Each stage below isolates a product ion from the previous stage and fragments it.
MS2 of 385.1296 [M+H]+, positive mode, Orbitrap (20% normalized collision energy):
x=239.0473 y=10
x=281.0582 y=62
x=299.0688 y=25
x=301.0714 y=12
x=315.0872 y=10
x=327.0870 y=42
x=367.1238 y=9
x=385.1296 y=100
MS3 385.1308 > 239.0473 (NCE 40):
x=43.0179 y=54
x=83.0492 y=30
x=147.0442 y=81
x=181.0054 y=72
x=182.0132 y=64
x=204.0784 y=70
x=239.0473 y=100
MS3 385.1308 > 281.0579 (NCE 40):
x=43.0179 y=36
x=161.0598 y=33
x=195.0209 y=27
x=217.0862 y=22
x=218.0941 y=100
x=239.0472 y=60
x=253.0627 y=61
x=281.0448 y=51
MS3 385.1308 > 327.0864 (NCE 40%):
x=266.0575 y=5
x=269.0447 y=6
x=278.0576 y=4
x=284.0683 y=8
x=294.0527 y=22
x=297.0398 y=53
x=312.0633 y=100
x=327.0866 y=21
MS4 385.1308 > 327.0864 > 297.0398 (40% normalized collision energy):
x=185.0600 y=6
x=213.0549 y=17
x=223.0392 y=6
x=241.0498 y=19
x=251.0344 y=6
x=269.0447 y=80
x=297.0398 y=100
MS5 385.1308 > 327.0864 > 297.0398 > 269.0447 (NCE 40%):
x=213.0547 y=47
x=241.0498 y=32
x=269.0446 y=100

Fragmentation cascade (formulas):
C21H21O7+ -(C3H6O)-> C18H15O6+ -(C2H6)-> C16H9O6+ -(CO)-> C15H9O5+
FORMULA: C21H20O7
SMILES: Oc1c2c(c(OC)c3oc4cccc(OC)c4c(=O)c13)OC1(C)CCCC2O1
